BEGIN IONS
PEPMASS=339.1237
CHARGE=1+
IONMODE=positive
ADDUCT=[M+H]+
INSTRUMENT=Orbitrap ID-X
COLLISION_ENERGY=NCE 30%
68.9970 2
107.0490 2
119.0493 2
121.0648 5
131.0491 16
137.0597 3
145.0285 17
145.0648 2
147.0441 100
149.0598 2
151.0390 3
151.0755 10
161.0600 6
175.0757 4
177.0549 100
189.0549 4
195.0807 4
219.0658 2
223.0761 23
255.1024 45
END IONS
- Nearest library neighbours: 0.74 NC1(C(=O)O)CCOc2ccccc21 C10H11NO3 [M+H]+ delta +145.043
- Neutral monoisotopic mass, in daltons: 338.1154
- Which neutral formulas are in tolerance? C17H19FO6 (-0.4 ppm), C12H20ClFN4O4 (+2.1 ppm), C20H18O5 (+3.0 ppm), C18H20F2O2S (+3.6 ppm), C12H22N2O7S (+4.9 ppm); 38 CHNOPSFCl formulas within 5 ppm
- Predicted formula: C20H18O5
- Key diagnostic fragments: 177.0549 = feruloyl acylium; 147.0441 = coumaroyl acylium
- What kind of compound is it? Phenylpropanoids and polyketides > Diarylheptanoids > Linear diarylheptanoids
- NP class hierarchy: Shikimates and Phenylpropanoids / Diarylheptanoids / Linear diarylheptanoids
- Substructure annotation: ketone, phenol, methoxy, benzene ring
- Inferred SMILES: COc1cc(C=CC(=O)CC(=O)C=Cc2ccc(O)cc2)ccc1O
- Give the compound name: Demethoxycurcumin
- Which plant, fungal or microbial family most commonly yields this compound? Zingiberaceae
